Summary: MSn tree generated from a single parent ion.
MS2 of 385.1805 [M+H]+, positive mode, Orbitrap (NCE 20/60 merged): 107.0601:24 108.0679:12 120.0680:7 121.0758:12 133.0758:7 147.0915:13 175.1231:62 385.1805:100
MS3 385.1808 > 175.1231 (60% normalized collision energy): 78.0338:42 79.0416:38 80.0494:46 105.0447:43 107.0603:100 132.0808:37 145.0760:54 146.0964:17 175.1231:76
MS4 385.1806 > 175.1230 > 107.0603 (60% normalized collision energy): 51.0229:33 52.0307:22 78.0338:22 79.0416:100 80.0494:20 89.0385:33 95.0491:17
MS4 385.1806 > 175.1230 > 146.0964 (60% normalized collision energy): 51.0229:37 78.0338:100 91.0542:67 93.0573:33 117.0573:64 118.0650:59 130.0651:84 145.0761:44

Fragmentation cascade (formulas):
C19H25N6OS+ -(C8H10N4OS)-> C11H15N2+ -(C5H8)-> C6H7N2+
C19H25N6OS+ -(C8H10N4OS)-> C11H15N2+ -(CH3N)-> C10H12N+
What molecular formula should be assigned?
C19H24N6OS
Structure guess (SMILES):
CCc1cc(=O)n2nc(N(C)CC3CCN(c4ccncc4)CC3)sc2n1
